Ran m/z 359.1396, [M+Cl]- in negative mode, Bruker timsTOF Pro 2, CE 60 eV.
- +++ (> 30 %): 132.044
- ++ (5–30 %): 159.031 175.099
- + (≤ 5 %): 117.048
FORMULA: C17H20N6O
SMILES: c1ncn2c1CC(C(=O)Nc1cnc3c(cnn3C(C)C)c1)CC2
NAME: N-[1-(propan-2-yl)-1H-pyrazolo[3,4-b]pyridin-5-yl]-5H,6H,7H,8H-imidazo[1,5-a]pyridine-7-carboxamide
